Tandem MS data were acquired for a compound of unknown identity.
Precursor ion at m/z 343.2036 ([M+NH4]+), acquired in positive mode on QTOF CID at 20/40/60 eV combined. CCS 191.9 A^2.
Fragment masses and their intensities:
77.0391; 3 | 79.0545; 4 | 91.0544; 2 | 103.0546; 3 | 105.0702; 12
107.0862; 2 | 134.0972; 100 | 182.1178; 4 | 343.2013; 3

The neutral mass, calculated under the [M+NH4]+ assumption, is 343.2036 - 18.0338 = 325.1698 Da.
Filtering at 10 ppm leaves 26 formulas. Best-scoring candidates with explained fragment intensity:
C17H24FNO4 +2.6 ppm, 100%
C17H27NO3S -4.3 ppm, 100%
C20H23NO3 +6.1 ppm, 100%
Candidates C17H27NO3S and C20H23NO3 explain the spectrum equally; C17H27NO3S is correct (-4.3 ppm, RDBE 5).
Main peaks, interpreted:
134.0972 C9H12N+, loss of C8H19NO3S
105.0702 C8H9+, loss of C9H22N2O3S
79.0545 C6H7+, loss of C11H24N2O3S
77.0391 C6H5+, loss of C11H26N2O3S; phenyl
Parts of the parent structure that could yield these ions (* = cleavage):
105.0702 *Cc1ccc(C)cc1*
Taken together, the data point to Cc1ccc(CNC2CCCC2S(C)(=O)=O)c(OC(C)C)c1 (C17H27NO3S).
